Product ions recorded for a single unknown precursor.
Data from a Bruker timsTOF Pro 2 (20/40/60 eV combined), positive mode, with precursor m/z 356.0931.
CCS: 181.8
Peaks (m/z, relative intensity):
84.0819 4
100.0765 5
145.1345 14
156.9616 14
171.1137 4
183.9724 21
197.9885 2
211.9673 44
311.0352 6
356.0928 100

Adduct [M+H]+ -> M = 356.0931 - 1.0073 = 355.0858 Da
Against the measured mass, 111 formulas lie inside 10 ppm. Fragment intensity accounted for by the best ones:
C11H16ClF2N5O4 -0.2 ppm, 100%
C16H19Cl2N3O2 +1.1 ppm, 100%
C10H17N3O11 -1.4 ppm, 100%
Coverage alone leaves C16H19Cl2N3O2 and C10H17N3O11 tied. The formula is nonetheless C16H19Cl2N3O2 (+1.1 ppm, RDBE 8).
Product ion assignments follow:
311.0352 C14H13Cl2N2O2+, loss of dimethylamine or ethylamine (C2H7N)
211.9673 C9H4Cl2NO+, loss of C7H16N2O
183.9724 C8H4Cl2N+, loss of C8H16N2O2
145.1345 C7H17N2O+, loss of C9H3Cl2NO
100.0765 C5H10NO+, loss of C11H10Cl2N2O; methylene-morpholinium
Output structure CN(C)CC1CN(C(=O)c2[nH]c3ccc(Cl)cc3c2Cl)CCO1, formula C16H19Cl2N3O2.
